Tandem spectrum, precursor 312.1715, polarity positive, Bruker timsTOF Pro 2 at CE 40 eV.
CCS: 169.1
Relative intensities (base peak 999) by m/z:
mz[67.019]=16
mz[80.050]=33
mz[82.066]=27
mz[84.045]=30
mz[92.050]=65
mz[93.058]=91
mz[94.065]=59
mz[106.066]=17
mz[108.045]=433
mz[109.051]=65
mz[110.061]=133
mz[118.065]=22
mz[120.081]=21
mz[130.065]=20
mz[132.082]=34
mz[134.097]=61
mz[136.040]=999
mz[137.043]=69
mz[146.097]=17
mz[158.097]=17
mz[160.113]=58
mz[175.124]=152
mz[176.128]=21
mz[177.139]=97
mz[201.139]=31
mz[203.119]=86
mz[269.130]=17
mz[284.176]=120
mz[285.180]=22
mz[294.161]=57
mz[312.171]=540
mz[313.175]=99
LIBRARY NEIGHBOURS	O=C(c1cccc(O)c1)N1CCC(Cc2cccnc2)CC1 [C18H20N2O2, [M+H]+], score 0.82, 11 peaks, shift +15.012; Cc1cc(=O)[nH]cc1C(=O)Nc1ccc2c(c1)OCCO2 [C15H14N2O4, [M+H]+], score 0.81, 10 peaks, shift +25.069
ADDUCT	[M+H]+
NEUTRAL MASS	311.1634
CANDIDATE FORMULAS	C13H24F3N3S (-0.3 ppm), C18H21N3O2 (+2.7 ppm), C8H22FN9OS (-3.2 ppm), C17H26ClNO2 (-3.2 ppm), C14H27ClFNO3 (-6.8 ppm); 25 CHNOPSFCl formulas within 10 ppm
FORMULA	C18H21N3O2
FRAGMENTS	284.176 C17H22N3O+, 175.124 C11H15N2+, 136.040 C7H6NO2+, 110.061 C6H8NO+, 108.045 C6H6NO+
NEUTRAL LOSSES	CO (carbon monoxide) to 284.176
RDBE	10
SMILES	Cc1cc(C(=O)N2CCC(Cc3cccnc3)CC2)cc(O)n1
